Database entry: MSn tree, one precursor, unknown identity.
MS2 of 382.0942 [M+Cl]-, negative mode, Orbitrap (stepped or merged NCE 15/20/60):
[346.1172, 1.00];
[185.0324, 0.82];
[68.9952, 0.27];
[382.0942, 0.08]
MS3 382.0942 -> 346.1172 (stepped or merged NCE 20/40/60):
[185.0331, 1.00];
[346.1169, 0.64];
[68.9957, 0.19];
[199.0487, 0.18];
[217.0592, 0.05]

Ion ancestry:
C18H16ClF3N3O- -(ClH)-> C18H15F3N3O-
FORMULA	C18H16F3N3O
SMILES	Cc1cc(C)cc(NC(=O)Cn2c(C(F)(F)F)nc3ccccc32)c1
NAME	N-(3,5-dimethylphenyl)-2-[2-(trifluoromethyl)-1H-benzimidazol-1-yl]acetamide
